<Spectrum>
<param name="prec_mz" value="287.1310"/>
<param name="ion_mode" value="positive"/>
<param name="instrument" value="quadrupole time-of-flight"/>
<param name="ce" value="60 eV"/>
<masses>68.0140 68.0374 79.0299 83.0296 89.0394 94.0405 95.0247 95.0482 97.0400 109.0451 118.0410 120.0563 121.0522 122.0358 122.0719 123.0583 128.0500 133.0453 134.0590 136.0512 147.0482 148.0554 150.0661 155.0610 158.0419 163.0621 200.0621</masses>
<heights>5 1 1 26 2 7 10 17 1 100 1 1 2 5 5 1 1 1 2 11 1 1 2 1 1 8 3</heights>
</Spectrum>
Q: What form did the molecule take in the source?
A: [M+H]+
Q: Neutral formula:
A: C15H15FN4O
Q: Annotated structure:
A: Nc1ncncc1C(=O)N(Cc1cccc(F)c1)C1CC1
Q: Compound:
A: 4-amino-N-cyclopropyl-N-[(3-fluorophenyl)methyl]pyrimidine-5-carboxamide
